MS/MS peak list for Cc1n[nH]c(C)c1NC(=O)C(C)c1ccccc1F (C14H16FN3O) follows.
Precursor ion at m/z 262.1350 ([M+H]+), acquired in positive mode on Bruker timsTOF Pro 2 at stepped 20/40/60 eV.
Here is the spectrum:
| Product m/z | I | ion |
| ----- | ----- | ----- |
| 77.039 | 17 |  |
| 95.061 | 14 | C5H7N2+ |
| 103.055 | 39 | C8H7+ |
| 112.087 | 5 | C5H10N3+ |
| 123.061 | 44 | C8H8F+ |
| 168.083 | 3 | C9H11FNO+ |
| 262.136 | 100 | C14H17FN3O+ |
CCS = 163.9
